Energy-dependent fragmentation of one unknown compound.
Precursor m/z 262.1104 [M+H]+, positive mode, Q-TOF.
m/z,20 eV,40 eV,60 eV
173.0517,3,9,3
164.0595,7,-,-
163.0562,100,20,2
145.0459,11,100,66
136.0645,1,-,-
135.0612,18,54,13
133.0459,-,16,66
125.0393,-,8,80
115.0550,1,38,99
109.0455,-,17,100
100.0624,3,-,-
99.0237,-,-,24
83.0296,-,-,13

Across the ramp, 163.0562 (C10H8FO+) is the base peak at the low end and 109.0455 (C7H6F+) at the high end.
{"fragments": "163.0562 C10H8FO+, 145.0459 C10H6F+, 135.0612 C9H8F+, 133.0459 C9H6F+, 109.0455 C7H6F+", "formula": "C12H12FN5O", "smiles": "O=C(NCc1nnn[nH]1)C1CC1c1ccc(F)cc1"}
